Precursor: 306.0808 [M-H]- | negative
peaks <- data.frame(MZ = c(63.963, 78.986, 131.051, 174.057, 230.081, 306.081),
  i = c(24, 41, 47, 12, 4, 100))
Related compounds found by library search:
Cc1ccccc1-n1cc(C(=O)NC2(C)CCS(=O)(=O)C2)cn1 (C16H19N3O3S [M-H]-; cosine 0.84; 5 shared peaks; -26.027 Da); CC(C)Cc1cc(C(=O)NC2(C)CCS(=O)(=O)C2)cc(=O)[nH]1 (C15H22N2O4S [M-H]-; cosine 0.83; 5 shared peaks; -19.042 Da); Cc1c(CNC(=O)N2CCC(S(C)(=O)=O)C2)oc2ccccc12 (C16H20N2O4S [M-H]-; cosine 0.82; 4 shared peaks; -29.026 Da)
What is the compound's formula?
C15H17NO4S
Annotate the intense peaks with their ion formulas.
174.057 C10H8NO2-; 131.051 C9H7O-; 78.986 CH3O2S-; 63.963 O2S-
The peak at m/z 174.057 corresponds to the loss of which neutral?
C5H8O2S
What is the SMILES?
Cc1cccc2cc(C(=O)NC3(C)CCS(=O)(=O)C3)oc12
MS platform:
Bruker timsTOF Pro 2
Collision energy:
stepped 20/40/60 eV
Collision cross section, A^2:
174.9
